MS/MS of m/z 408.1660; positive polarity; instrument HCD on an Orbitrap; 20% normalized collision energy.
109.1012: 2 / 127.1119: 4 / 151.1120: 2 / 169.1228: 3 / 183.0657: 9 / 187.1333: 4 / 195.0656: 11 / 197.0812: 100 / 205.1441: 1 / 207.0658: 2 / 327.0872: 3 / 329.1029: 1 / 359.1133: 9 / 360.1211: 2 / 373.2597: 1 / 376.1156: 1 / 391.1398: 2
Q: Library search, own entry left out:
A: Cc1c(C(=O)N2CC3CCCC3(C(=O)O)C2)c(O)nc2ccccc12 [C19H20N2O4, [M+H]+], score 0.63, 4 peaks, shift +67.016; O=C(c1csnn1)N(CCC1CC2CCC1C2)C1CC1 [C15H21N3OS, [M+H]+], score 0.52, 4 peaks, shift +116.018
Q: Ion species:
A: [M+NH4]+
Q: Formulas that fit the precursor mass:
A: C17H23FO9 (-1.1 ppm), C20H22O8 (+1.8 ppm), C11H19ClF4N8O (+3.9 ppm); 70 CHNOPSFCl formulas within 5 ppm
Q: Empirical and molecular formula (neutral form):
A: C20H22O8
Q: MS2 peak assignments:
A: 359.1133 C19H19O7+; 327.0872 C18H15O6+; 197.0812 C10H13O4+; 195.0656 C10H11O4+; 183.0657 C9H11O4+
